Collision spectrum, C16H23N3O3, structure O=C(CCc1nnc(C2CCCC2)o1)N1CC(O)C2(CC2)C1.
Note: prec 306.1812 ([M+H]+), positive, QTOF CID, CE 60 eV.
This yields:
intense [30-100%]:
67.055 [C5H7+] 69.071 [C5H9+] 72.045 [C3H6NO+] 77.040 [C6H5+] 79.055 [C6H7+] 94.066 [C6H8N+] 96.081 [C6H10N+] 97.040 [C4H5N2O+] 100.040 [C4H6NO2+] 123.092 [C7H11N2+] 125.035 [C5H5N2O2+] 139.087 [C7H11N2O+]
